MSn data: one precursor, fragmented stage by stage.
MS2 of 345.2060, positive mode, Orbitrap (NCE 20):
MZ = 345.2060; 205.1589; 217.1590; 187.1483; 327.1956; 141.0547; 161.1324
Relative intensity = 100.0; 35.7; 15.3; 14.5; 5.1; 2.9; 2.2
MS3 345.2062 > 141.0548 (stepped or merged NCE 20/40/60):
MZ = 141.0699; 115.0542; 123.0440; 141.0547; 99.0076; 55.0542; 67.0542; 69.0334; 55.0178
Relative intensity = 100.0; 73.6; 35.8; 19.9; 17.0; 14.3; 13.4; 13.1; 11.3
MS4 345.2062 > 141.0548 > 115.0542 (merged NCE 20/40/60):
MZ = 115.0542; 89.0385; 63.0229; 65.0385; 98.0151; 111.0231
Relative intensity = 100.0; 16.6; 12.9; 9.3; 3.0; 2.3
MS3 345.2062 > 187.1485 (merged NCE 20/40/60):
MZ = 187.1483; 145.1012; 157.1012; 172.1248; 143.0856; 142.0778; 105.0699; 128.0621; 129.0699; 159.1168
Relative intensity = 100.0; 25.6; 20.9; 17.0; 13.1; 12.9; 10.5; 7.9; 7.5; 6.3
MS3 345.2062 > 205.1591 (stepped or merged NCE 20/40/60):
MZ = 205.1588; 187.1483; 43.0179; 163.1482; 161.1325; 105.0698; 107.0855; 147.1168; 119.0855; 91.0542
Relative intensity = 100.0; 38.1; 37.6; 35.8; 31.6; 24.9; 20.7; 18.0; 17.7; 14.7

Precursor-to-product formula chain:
C21H29O4+ -(C14H20O)-> C7H9O3+
C21H29O4+ -(C7H10O4)-> C14H19+
C21H29O4+ -(C7H8O3)-> C14H21O+
Adduct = [M+H]+
Formula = C21H28O4
Class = Naphthopyrans
Smiles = CC1CC(=O)C2=C(O1)OC1(C)CCC3C(C)(C)C=CC(=O)C3(C)C1C2
